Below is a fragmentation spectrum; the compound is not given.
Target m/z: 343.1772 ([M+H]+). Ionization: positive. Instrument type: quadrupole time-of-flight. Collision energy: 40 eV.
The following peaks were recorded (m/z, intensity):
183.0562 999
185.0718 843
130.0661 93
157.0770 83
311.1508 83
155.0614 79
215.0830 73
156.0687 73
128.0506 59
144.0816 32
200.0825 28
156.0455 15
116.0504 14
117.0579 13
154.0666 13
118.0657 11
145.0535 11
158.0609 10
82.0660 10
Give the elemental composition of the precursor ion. C18H23N4O3+. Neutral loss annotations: CH4O (methanol) to 311.1508. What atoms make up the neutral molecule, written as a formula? C18H22N4O3. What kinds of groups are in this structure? amide, methoxy, benzene ring, pyrrolidine, pyrazole. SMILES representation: COCc1c(C(=O)N2CC(C)C(C(N)=O)C2)cnn1-c1ccccc1. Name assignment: (3S,4S)-1-[5-(methoxymethyl)-1-phenyl-1H-pyrazole-4-carbonyl]-4-methylpyrrolidine-3-carboxamide.
